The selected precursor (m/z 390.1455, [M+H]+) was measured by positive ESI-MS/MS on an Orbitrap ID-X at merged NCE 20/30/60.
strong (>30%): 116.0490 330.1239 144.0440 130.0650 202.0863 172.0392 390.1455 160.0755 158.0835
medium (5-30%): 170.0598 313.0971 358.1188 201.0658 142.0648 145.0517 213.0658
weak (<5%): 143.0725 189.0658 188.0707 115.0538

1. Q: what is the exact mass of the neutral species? 389.1376
2. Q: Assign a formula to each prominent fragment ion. 330.1239 C20H16N3O2+; 144.0440 C9H6NO+; 116.0490 C8H6N+
3. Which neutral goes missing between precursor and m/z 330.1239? C2H4O2
4. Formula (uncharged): C22H19N3O4
5. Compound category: Carboxylic acids and derivatives
6. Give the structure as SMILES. COC(=O)C(Cc1c[nH]c2ccccc12)NC(=O)c1cc(=O)[nH]c2ccccc12
